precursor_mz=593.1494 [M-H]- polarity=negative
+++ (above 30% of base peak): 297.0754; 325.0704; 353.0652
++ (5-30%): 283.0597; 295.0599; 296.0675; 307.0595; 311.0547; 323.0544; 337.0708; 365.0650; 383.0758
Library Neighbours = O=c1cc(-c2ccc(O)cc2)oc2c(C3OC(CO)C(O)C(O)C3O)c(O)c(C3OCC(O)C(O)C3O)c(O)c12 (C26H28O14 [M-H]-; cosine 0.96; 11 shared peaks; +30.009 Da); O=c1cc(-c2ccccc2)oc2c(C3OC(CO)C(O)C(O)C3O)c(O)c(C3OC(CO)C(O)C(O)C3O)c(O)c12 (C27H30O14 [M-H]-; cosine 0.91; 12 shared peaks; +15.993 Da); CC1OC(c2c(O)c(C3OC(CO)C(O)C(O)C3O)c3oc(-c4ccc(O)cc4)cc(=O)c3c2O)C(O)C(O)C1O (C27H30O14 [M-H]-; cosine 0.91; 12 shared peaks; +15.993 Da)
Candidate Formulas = C33H19FN8O3 (+0.4 ppm), C32H26N4O6S (-1.1 ppm), C27H30O15 (-3.0 ppm), C20H32ClN8O7PS (+4.4 ppm); 452 CHNOPSFCl formulas within 5 ppm
Formula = C27H30O15
Precursor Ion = C27H29O15-
Np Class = Shikimates and Phenylpropanoids / Flavonoids
Smiles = O=c1cc(-c2ccc(O)cc2)oc2c(C3OC(CO)C(O)C(O)C3O)c(O)c(C3OC(CO)C(O)C(O)C3O)c(O)c12
Name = Vicenin 2
Instrument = Orbitrap ID-X
Collision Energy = NCE 60%
